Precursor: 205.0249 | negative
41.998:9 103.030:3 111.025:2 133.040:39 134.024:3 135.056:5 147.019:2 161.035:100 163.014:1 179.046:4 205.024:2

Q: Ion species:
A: [M-H]-
Q: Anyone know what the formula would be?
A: C9H6N2O4
Q: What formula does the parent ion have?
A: C9H5N2O4-
Q: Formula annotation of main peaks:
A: 161.035 C8H5N2O2-; 134.024 C7H4NO2-; 133.040 C7H5N2O-; 103.030 C6H3N2-; 41.998 CNO-
Q: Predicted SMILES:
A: O=C(O)CN1C(=O)c2ccncc2C1=O
Q: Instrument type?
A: Orbitrap ID-X
Q: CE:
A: 15% (normalized)
